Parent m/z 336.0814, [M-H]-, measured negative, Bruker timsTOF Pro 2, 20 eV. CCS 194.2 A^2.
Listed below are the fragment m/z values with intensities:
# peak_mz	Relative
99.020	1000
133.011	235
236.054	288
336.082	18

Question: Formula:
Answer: C18H15N3O2S
Question: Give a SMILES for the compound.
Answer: n1c(-c2ccccc2)sc(C(=O)NCC(N)=O)c1-c1ccccc1
